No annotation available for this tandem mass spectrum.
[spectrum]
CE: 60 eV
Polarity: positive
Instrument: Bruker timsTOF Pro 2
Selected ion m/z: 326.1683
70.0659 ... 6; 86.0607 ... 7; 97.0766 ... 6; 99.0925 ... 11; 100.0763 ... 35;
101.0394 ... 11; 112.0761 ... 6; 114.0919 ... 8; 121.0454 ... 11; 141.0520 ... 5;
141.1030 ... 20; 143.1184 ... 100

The [M+H]+ assignment implies a neutral mass of 326.1683 - 1.0073 = 325.1610 Da.
Mass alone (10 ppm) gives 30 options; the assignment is C16H21F2N3O2, error +2.6 ppm, RDBE 7.
Taking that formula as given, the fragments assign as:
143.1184 C7H15N2O+, loss of C9H7F2NO
141.1030 C7H13N2O+, loss of C9H9F2NO
114.0919 C6H12NO+, loss of C10H10F2N2O
100.0763 C5H10NO+, loss of C11H12F2N2O; methylene-morpholinium
99.0925 C5H11N2+, loss of C11H11F2NO2
The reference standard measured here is N-[2-(2,5-difluorophenyl)ethyl]-octahydropyrazino[2,1-c][1,4]oxazine-8-carboxamide, C16H21F2N3O2, O=C(NCCc1cc(F)ccc1F)N1CCN2CCOCC2C1.
